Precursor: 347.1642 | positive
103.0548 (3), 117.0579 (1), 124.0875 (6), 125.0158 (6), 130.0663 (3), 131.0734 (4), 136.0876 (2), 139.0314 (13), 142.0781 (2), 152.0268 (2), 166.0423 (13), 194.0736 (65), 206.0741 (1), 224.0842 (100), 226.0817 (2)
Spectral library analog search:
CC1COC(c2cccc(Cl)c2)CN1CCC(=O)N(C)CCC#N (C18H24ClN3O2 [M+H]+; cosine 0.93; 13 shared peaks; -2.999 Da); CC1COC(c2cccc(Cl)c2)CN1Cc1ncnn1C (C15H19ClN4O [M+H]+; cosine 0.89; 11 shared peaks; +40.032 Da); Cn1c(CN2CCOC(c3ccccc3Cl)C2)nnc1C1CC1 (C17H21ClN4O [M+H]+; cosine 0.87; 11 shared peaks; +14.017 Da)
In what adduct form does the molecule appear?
[M+H]+
Composition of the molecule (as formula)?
C18H23ClN4O
Which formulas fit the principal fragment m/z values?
224.0842 C12H15ClNO+; 194.0736 C11H13ClN+; 139.0314 C8H8Cl+
Structure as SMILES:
CC1COC(c2cccc(Cl)c2)CN1Cc1nnc2n1CCCC2
Name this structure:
2-(3-chlorophenyl)-5-methyl-4-({5H,6H,7H,8H-[1,2,4]triazolo[4,3-a]pyridin-3-yl}methyl)morpholine
Instrument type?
Bruker timsTOF Pro 2
CE:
40 eV
CCS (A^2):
177.5
